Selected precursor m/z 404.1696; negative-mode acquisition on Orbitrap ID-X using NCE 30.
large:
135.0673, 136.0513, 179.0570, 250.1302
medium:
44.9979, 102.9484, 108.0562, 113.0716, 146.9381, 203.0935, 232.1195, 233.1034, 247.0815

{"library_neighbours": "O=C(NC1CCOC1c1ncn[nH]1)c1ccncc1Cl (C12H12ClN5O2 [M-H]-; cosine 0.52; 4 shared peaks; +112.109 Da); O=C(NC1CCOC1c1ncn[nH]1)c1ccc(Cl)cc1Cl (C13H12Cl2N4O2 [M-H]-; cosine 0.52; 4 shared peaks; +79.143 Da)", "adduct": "[M-H]-", "neutral_mass": "405.1761", "formula": "C17H23N7O5", "fragments": "250.1302 C11H16N5O2-, 179.0570 C7H7N4O2-, 136.0513 C6H6N3O-, 135.0673 C6H7N4-, 113.0716 C5H9N2O-", "class": "Organic acids and derivatives > Carboxylic acids and derivatives > Amino acids, peptides, and analogues", "groups": "amide, imide, urea, pyrrolidine, imidazole", "name": "Taltirelin", "smiles": "CN1C(=O)CC(C(=O)NC(Cc2cnc[nH]2)C(=O)N2CCCC2C(N)=O)NC1=O"}
